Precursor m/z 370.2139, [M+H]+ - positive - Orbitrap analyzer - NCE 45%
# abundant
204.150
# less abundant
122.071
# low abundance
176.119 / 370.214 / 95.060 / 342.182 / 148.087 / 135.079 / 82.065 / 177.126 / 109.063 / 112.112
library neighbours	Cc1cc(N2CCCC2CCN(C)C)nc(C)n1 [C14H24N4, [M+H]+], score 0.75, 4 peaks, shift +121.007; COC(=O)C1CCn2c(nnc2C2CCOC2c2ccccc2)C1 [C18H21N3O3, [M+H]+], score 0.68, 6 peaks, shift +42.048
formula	C21H27N3O3
fragments	204.150 C12H18N3+; 176.119 C10H14N3+; 122.071 C6H8N3+; 95.060 C5H7N2+
rdbe	10
class	Benzoic acids and derivatives
smiles	CCOC(=O)c1ccc(OCCC2CCN(c3ccc(C)nn3)CC2)cc1
name	Pirodavir
